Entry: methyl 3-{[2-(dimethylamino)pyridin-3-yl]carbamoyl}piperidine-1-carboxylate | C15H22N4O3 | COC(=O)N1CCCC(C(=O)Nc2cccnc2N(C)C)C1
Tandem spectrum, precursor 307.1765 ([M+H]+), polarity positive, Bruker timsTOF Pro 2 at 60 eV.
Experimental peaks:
moderate, 5–30 %: m/z 82.067; 93.046; 94.054; 96.082; 120.057; 121.041; 122.072; 132.057; 142.087; 149.059; 164.082
major, > 30 %: m/z 70.067; 95.061; 123.080; 134.072; 138.104
